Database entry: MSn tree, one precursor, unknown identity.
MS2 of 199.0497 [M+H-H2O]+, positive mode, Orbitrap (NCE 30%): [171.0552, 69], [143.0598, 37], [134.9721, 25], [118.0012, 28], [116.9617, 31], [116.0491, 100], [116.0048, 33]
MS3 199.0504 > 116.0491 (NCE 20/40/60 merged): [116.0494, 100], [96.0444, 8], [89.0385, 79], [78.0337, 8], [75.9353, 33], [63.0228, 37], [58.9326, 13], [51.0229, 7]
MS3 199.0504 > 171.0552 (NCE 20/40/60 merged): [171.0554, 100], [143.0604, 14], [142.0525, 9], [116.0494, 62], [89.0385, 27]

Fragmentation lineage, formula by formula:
C11H7N2O2+ -(CO)-> C10H7N2O+
formula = C11H8N2O3
smiles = O=C(O)c1ccc(-c2ccccn2)[nH]c1=O
